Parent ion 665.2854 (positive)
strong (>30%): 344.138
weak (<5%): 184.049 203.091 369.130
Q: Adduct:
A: [2M+Na]+
Q: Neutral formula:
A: C19H19N3O2
Q: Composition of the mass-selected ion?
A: C38H38N6NaO4+
Q: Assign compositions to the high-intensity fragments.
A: 344.138 C19H19N3NaO2+
Q: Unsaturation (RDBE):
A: 12
Q: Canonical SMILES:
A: O=C(NC1(c2ccccc2)CCOCC1)c1n[nH]c2ccccc12
Q: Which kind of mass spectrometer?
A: Bruker timsTOF Pro 2
Q: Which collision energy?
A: 40 eV
Q: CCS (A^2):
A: 248.2
